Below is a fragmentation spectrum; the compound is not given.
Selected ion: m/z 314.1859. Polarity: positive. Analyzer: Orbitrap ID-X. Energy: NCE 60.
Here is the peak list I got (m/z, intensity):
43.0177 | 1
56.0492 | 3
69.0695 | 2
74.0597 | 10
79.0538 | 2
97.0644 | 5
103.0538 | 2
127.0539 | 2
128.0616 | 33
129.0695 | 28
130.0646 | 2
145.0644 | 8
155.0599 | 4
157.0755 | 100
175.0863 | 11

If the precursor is [M+H]+, then M = 314.1859 - 1.0073 = 313.1786 Da.
Of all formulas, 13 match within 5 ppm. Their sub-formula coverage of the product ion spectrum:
C8H21F2N9O2 0.0 ppm, 77%
C18H23N3O2 -1.3 ppm, 100%
C9H25FN7O2P -1.6 ppm, 82%
C11H23N9S -3.5 ppm, 33%
C11H20FN9O +3.6 ppm, 50%
The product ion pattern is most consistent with C18H23N3O2 (mass error -1.3 ppm, RDBE 9).
Identify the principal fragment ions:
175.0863 C10H11N2O+, loss of C8H13NO
157.0755 C10H9N2+, loss of C8H15NO2
155.0599 C10H7N2+, loss of C8H17NO2
97.0644 C6H9O+, loss of C12H15N3O
74.0597 C3H8NO+, loss of C15H16N2O
Substructure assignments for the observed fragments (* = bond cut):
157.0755 *Cc1cc(-c2ccccc2)n[nH]1
155.0599 *Cc1cc(-c2ccccc2)n[nH]1
97.0644 *CC1(*)CCCOC1
So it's c1ccc(-c2cc(CN3CCOC4(CCCOC4)C3)[nH]n2)cc1, which fits C18H23N3O2.
Stereo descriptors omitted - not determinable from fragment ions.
